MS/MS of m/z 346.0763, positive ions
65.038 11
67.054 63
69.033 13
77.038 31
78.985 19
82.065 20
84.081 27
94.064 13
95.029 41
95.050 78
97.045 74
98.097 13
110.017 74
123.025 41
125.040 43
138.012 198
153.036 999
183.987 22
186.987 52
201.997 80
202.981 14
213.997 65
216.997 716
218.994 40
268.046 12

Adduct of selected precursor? [M+H]+
Formula: C14H16FNO6S
Elucidated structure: COC(=O)c1c(F)cccc1S(=O)(=O)N1CCCC1(C)C(=O)O
MS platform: Bruker timsTOF Pro 2
Collision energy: 40 eV
CCS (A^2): 164.4
